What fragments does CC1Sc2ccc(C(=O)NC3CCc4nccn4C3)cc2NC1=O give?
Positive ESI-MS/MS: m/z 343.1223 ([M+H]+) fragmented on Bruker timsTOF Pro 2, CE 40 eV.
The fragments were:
{"peaks": {"82.054": 4, "95.061": 6, "106.054": 2, "119.061": 4, "121.077": 31, "122.007": 4, "139.087": 24, "178.033": 13, "206.028": 100, "343.124": 24}}
